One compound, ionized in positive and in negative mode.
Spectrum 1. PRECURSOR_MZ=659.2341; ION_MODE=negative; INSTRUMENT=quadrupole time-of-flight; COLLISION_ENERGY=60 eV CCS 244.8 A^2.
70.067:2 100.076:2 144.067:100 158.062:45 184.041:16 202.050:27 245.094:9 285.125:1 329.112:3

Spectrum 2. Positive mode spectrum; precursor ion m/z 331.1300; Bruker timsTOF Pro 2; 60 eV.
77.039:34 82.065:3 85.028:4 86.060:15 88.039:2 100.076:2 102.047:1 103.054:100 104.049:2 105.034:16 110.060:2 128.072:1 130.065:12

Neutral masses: 330.1207 from 659.2341 as [2M-H]-; 330.1227 from 331.1300 as [M+H]+.
formula	C17H18N2O5
fragments	from the [2M-H]- precursor, 245.094 C13H13N2O3-; 184.041 C11H6NO2-; 158.062 C10H8NO-; 144.067 C6H10NO3-
smiles	O=C(O)CC1CN(C(=O)Cc2coc(-c3ccccc3)n2)CCO1
